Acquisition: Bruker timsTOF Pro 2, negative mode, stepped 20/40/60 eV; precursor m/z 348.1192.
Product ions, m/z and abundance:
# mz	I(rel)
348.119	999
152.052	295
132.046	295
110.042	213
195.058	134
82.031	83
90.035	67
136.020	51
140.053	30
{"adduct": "[M-H]-", "neutral_mass": "349.1260", "precursor_ion": "C17H19FN3O2S-", "fragments": "195.058 C9H8FN2O2-, 152.052 C8H7FNO-, 136.020 C7H3FNO-, 132.046 C8H6NO-, 110.042 C6H5FN-, 90.035 C6H4N-", "formula": "C17H20FN3O2S", "rdbe": "9", "groups": "amide, benzene ring, thiazole, aryl fluoride", "smiles": "c1(CC)nc(CCNC(=O)c2cc(NC(C)=O)ccc2F)sc1C"}
